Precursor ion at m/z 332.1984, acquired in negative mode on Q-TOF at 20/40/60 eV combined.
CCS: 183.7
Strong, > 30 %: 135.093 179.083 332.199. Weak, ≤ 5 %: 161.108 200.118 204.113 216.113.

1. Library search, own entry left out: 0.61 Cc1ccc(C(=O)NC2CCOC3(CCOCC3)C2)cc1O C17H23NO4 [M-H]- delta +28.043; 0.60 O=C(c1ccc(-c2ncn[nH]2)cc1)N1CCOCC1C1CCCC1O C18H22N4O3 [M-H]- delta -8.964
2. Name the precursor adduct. [M-H]-
3. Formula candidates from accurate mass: C18H27N3O3 (+1.3 ppm), C17H32ClNO3 (-4.2 ppm), C11H24FN9O2 (+5.9 ppm), C16H26F3N3O (+8.6 ppm); 17 CHNOPSFCl formulas within 10 ppm
4. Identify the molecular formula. C18H27N3O3
5. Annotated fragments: 216.113 C12H14N3O-, 204.113 C11H14N3O-, 179.083 C9H11N2O2-, 135.093 C8H11N2-
6. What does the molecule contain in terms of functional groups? amide, morpholine, pyrazole
7. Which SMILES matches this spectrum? O=C(c1n[nH]c2c1CCCCC2)N1CCOC(COCC2CC2)C1
